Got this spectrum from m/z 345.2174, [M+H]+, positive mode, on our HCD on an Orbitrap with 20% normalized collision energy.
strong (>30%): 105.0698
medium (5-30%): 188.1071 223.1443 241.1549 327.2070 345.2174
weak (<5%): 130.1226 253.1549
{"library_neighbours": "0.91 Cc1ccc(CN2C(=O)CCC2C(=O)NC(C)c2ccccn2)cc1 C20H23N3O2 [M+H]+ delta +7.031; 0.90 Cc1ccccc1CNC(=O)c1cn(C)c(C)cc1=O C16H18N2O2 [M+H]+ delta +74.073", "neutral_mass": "344.2100", "formula": "C20H28N2O3", "fragments": "241.1549 C12H21N2O3+, 188.1071 C12H14NO+, 105.0698 C8H9+", "smiles": "Cc1ccc(CN2C(=O)CCC2C(=O)N2CCCC2CC(C)O)cc1"}
